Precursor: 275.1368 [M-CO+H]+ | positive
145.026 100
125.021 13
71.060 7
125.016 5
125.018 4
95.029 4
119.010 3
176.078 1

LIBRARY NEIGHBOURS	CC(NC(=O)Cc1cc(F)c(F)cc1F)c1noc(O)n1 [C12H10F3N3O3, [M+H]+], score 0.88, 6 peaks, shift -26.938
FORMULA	C14H17F3N2O2
SMILES	COCCN1CCN(Cc2cc(F)c(F)cc2F)CC1=O
INSTRUMENT	Bruker timsTOF Pro 2
COLLISION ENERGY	60 eV
CCS	153.5
